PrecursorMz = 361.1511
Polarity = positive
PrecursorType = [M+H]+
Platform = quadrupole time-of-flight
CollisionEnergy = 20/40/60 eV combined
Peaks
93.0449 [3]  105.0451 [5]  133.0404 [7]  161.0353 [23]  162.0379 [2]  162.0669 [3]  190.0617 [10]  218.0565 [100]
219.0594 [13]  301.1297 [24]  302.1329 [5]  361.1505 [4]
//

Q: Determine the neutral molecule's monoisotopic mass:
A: 360.1434
Q: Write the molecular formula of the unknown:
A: C17H20N4O5
Q: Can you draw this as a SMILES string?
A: CC(=O)OC1CCN(C(=O)c2cnc3c(c2)c(=O)n(C)c(=O)n3C)CC1
Q: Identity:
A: 1-{1,3-dimethyl-2,4-dioxo-1H,2H,3H,4H-pyrido[2,3-d]pyrimidine-6-carbonyl}piperidin-4-yl acetate
